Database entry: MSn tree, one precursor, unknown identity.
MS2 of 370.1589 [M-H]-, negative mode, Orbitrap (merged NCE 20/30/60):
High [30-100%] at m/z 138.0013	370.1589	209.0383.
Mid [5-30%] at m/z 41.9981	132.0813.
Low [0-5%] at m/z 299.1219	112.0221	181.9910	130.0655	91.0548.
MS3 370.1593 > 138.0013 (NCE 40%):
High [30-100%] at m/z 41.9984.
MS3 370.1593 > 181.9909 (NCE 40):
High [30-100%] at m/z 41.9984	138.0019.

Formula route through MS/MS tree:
C20H24N3O2S- -(C14H20N2O)-> C6H4NOS-
FORMULA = C20H25N3O2S
SMILES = CCNC(=O)c1cc(NC(=O)N2CCCC2c2cccc(C)c2)c(C)s1
